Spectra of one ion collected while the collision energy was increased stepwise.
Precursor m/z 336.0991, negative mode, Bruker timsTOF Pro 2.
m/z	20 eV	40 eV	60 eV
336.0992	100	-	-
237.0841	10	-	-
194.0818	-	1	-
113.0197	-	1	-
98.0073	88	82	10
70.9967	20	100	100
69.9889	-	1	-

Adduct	[M-H]-
Fragments	98.0073 C4H4NS-
Formula	C16H17F2N3OS
Smiles	Cc1ncsc1C(=O)NC1CCN(C)C1c1ccc(F)c(F)c1
